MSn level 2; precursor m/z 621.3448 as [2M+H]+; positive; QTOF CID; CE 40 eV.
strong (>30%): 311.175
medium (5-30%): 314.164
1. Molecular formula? C19H22N2O2
2. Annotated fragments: 311.175 C19H23N2O2+
